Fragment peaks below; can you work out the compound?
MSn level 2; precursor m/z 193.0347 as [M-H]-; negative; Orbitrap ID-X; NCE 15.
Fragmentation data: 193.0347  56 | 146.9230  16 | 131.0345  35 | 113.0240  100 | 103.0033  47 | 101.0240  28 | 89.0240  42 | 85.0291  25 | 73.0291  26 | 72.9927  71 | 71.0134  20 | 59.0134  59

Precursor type [M-H]-; M(neutral) = 193.0347 + 1.0073 = 194.0420 Da.
How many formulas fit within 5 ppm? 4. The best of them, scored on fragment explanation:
C7H9ClF2N2 -1.3 ppm, 0%
C5H5F3N4O +2.2 ppm, 0%
C6H10O7 -3.5 ppm, 97%
C7H11FO3S +3.5 ppm, 79%
The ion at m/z 103.0033 discriminates the candidates: C6H10O7 gives C3H3O4-, while C7H11FO3S offers no subformula.
Most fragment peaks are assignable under C6H10O7, so it is kept (-3.5 ppm, RDBE 2).
The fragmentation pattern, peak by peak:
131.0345 C5H7O4-, loss of CH2O3
113.0240 C5H5O3-, loss of CH4O4; hexuronic-acid or hexose ring fragment
103.0033 C3H3O4-, loss of C3H6O3
101.0240 C4H5O3-, loss of C2H4O4
89.0240 C3H5O3-, loss of C3H4O4
72.9927 C2HO3-, loss of C4H8O4
59.0134 C2H3O2-, loss of C4H6O5; acetate or sugar cross-ring ion
NP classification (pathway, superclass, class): Carbohydrates; Saccharides
Identified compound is D-GlcA; C6H10O7; O=C(O)C1OC(O)C(O)C(O)C1O
